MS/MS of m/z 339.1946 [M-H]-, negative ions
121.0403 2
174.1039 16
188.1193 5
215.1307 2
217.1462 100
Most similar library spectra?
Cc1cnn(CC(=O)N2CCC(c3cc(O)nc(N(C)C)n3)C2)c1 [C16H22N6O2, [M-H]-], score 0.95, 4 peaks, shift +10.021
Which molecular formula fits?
C18H24N6O
What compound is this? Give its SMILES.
O=C(CCc1c[nH]cn1)N1CC(c2nc(C3CC3)n[nH]2)C(C2CC2)C1
Instrument:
Bruker timsTOF Pro 2
Which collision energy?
40 eV
CCS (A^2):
185.2
